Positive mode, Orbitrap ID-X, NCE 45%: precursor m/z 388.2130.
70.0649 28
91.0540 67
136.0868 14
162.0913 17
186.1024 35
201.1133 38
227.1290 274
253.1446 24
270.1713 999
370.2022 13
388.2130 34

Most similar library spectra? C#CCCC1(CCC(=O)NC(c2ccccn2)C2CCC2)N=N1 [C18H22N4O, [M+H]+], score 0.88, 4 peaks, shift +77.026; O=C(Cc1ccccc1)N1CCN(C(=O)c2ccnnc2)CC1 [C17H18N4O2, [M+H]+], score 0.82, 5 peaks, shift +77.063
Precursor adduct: [M+H]+
State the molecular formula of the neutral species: C23H25N5O
Fingerprint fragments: 91.0540 = benzyl/tropylium
Compound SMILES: Cc1ccc(Nc2ccc(N3CCN(C(=O)Cc4ccccc4)CC3)nn2)cc1
